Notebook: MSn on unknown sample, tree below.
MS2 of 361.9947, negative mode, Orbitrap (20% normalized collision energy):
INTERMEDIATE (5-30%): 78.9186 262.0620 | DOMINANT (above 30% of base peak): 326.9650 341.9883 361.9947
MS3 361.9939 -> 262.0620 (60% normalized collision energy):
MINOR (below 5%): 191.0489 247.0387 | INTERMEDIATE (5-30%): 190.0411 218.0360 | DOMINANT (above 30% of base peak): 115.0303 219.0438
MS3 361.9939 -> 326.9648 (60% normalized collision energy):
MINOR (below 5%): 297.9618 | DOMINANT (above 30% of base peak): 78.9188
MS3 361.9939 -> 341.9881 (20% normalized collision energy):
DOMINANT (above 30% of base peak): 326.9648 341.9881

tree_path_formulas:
C15H10BrFN3O2- -(BrFH2)-> C15H8N3O2-
C15H10BrFN3O2- -(CH4F)-> C14H6BrN3O2-
C15H10BrFN3O2- -(FH)-> C15H9BrN3O2-
1. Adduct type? [M-H]-
2. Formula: C15H11BrFN3O2
3. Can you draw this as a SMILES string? COc1cc2c(Nc3ccc(Br)cc3F)ncnc2cc1O
